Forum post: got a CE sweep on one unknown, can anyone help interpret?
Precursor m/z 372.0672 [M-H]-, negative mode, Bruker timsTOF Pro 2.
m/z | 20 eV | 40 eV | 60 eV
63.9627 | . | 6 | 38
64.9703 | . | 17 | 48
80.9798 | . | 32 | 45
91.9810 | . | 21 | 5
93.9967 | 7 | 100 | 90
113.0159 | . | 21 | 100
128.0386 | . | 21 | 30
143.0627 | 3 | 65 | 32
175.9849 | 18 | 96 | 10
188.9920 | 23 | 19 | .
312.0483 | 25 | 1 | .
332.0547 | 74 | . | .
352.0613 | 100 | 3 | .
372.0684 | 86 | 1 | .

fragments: 352.0613 C12H16F2N3O3S2-, 332.0547 C12H15FN3O3S2-, 312.0483 C12H14N3O3S2-, 175.9849 C5H6NO2S2-, 143.0627 C6H8FN2O-, 93.9967 CH4NO2S-, 91.9810 CH2NO2S-, 80.9798 C4HS-
formula: C12H18F3N3O3S2
smiles: CNS(=O)(=O)c1ccc(CNC(=O)C(C)N(C)CC(F)(F)F)s1
